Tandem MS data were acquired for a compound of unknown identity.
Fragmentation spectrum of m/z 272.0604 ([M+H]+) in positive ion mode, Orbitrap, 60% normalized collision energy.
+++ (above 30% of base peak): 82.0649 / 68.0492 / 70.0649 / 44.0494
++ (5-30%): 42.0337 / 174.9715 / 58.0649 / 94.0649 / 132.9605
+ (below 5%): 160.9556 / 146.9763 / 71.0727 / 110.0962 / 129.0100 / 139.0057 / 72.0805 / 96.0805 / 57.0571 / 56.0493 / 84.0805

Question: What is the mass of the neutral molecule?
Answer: 271.0531
Question: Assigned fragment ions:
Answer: 82.0649 C5H8N+, 70.0649 C4H8N+, 68.0492 C4H6N+
Question: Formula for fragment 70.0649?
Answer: C4H8N+
Question: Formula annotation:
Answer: C13H15Cl2NO
Question: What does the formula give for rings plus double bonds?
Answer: 6
Question: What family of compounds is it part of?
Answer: Benzenoids > Benzene and substituted derivatives > Halobenzenes
Question: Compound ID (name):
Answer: Clorgiline
Question: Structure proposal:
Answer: C#CCN(C)CCCOc1ccc(Cl)cc1Cl
